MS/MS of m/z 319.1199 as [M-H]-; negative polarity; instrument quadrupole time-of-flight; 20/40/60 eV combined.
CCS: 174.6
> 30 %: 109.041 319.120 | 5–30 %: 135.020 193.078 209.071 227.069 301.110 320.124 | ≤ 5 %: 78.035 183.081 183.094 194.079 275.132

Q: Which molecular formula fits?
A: C18H16N4O2
Q: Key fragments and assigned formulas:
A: 301.110 C18H13N4O-; 227.069 C12H9N3O2-; 209.071 C13H9N2O-; 193.078 C13H9N2-; 183.094 C12H11N2-; 135.020 C6H3N2O2-; 109.041 C5H5N2O-; 78.035 C5H4N-
Q: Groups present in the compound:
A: amide, aniline nitrogen, benzene ring, pyridine
Q: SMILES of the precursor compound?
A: O=C(Nc1ncccc1O)c1ccccc1NCc1cccnc1
